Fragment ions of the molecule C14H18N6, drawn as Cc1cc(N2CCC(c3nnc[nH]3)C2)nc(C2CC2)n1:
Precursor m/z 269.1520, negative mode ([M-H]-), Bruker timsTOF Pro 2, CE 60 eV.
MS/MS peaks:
81.0448:3[C4H5N2-] 106.0403:4[C5H4N3-] 107.0496:5[C5H5N3-] 108.0562:100[C5H6N3-] 120.0547:5[C6H6N3-] 148.0892:9[C8H10N3-]
